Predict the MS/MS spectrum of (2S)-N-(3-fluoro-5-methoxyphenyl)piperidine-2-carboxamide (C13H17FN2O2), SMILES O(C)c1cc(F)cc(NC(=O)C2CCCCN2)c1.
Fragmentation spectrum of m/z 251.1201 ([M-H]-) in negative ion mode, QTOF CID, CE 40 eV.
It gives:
Big peaks: 152.015 [C7H3FNO2-]	140.051 [C7H7FNO-]	125.028 [C6H4FNO-]. Small peaks: 109.009.
